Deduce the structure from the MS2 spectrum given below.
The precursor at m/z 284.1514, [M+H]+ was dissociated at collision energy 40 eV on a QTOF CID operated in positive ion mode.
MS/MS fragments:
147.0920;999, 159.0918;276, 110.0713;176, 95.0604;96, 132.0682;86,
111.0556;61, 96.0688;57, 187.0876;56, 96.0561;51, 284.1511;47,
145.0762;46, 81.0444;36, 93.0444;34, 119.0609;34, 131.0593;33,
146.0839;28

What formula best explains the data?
C15H17N5O
Best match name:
2-(2-ethyl-1H-1,3-benzodiazol-1-yl)-N-(1-methyl-1H-pyrazol-4-yl)acetamide
Which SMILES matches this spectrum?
n1cc(NC(=O)Cn2c(CC)nc3ccccc32)cn1C
